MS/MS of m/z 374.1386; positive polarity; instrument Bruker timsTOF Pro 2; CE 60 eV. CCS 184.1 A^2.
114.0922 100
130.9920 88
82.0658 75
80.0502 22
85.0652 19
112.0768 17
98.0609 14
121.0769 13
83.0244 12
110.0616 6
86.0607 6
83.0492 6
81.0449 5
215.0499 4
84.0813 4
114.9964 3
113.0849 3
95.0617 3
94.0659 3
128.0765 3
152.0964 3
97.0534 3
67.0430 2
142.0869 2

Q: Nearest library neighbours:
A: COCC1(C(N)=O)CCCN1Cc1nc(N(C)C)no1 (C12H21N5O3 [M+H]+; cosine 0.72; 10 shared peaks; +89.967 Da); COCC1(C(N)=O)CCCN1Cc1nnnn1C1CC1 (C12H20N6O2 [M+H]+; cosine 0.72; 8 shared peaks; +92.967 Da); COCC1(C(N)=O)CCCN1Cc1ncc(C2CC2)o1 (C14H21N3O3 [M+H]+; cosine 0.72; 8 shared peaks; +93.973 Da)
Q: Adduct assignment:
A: [M+H]+
Q: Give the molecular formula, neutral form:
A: C15H23N3O6S
Q: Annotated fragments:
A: 130.9920 C3H3N2O2S+; 114.0922 C6H12NO+; 82.0658 C5H8N+
Q: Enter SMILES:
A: O=C(O)C1(COC)CCCN1S(=O)(=O)c1cnn(C2CCOCC2)c1
